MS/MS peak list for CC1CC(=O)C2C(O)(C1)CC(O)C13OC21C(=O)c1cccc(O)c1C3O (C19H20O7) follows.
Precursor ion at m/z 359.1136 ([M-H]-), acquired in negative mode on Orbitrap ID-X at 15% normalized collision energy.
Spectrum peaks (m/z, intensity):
72.993 | 13
267.101 | 4 (C17H15O3-)
279.101 | 7 (C18H15O3-)
297.111 | 4 (C18H17O4-)
323.090 | 25 (C19H15O5-)
341.101 | 100 (C19H17O6-)
359.111 | 20 (C19H19O7-)
